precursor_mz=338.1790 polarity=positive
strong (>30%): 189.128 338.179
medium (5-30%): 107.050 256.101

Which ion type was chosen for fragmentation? [M+H]+. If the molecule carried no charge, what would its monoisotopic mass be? 337.1712. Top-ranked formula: C18H27NO3S. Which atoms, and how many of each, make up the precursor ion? C18H28NO3S+. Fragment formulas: 256.101 C12H18NO3S+, 189.128 C13H17O+, 107.050 C7H7O+. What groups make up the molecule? sulfone; secondary amine; benzene ring. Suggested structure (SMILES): O=S1(=O)CCCC(NCc2cccc(OC3CCCCC3)c2)C1. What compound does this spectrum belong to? 3-({[3-(cyclohexyloxy)phenyl]methyl}amino)-1lambda6-thiane-1,1-dione. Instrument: Bruker timsTOF Pro 2. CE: 20 eV. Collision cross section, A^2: 191.4.
